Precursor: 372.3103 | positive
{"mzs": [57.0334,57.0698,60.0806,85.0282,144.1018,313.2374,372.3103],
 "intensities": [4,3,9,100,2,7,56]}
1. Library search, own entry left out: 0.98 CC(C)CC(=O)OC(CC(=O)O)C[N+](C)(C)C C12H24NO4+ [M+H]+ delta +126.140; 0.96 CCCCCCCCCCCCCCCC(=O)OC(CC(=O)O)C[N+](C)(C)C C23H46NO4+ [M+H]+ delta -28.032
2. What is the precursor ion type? [M]+
3. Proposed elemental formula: C21H42NO4+
4. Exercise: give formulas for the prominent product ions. 313.2374 C18H33O4+; 85.0282 C4H5O2+; 60.0806 C3H10N+
5. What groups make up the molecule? carboxylic acid; ester; quaternary ammonium; long alkyl chain
6. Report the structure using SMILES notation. CCCCCCCCCCCCCC(=O)OC(CC(=O)O)C[N+](C)(C)C
7. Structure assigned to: Tetradecanoylcarnitine
8. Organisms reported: Homo sapiens
9. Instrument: Orbitrap ID-X, MSn scans merged into one pseudo-MS2
10. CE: stepped or merged NCE 20/30/40/45/60
